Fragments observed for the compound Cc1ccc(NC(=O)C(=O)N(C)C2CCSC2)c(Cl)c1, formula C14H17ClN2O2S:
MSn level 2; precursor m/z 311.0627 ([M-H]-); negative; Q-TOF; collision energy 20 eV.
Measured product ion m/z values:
strong (>30%): 277.075 [C14H14ClN2O2-] 311.063 [C14H16ClN2O2S-]
medium (5-30%): 116.053 [C5H10NS-] 140.027 [C7H7ClN-] 166.006 [C8H5ClNO-] 265.077 [C13H14ClN2O2-]
weak (<5%): 82.066 [C5H8N-]
